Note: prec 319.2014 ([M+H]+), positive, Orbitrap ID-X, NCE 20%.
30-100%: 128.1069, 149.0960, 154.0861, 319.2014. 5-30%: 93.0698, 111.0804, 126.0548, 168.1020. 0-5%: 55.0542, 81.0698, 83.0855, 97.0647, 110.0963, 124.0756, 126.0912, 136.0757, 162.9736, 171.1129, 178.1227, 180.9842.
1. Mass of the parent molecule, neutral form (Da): 318.1943
2. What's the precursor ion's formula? C18H27N2O3+
3. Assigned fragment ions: 154.0861 C8H12NO2+; 149.0960 C10H13O+; 128.1069 C7H14NO+; 126.0548 C6H8NO2+; 111.0804 C7H11O+
4. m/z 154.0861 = C8H12NO2+
5. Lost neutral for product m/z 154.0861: C10H15NO
6. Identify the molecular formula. C18H26N2O3
7. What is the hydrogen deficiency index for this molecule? 7
8. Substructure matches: phenol; urea; benzene ring; pyrrolidine
9. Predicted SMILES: Cc1cc(CCNC(=O)N2CCC3(CCOC3)C2)cc(C)c1O
